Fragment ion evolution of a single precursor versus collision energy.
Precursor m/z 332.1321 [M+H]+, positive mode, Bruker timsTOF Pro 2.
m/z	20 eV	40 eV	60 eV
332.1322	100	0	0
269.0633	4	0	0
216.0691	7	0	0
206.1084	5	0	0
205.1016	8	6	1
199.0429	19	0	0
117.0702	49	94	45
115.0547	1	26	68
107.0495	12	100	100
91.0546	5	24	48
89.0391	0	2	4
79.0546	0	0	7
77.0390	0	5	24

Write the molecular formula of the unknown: C18H21NO3S. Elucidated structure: c1cc(CNC2Cc3ccccc3C2)ccc1S(=O)(=O)CCO.
